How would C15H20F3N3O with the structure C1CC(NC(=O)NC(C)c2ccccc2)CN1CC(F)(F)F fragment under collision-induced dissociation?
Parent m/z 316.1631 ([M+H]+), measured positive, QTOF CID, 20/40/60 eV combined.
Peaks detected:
#1 169.0953 / 999 <C6H12F3N2+>
#2 152.0687 / 898 <C6H9F3N+>
#3 105.0703 / 508 <C8H9+>
#4 110.0216 / 363 <C3H3F3N+>
#5 316.1635 / 135 <C15H21F3N3O+>
#6 212.1009 / 89 <C7H13F3N3O+>
#7 83.0106 / 81 <C2H2F3+>
#8 77.0390 / 72 <C6H5+>
#9 79.0545 / 67 <C6H7+>
#10 103.0546 / 58 <C8H7+>
#11 112.0374 / 46 <C3H5F3N+>
#12 195.0743 / 43 <C7H10F3N2O+>
#13 150.0532 / 33 <C6H7F3N+>
CCS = 168.5
